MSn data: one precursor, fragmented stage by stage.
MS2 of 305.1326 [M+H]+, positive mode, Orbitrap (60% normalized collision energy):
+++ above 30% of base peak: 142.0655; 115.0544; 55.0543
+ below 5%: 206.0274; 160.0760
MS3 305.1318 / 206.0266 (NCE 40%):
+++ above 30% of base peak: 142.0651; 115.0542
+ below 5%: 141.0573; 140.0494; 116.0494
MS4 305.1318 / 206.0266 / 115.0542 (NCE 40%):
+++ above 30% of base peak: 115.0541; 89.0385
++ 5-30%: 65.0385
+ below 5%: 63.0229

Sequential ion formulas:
C16H21N2O2S+, minus C6H13N gives C10H8NO2S+
Formula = C16H20N2O2S
Smiles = Cc1ccc2cccc(S(=O)(=O)NC(C)C3CCC3)c2n1
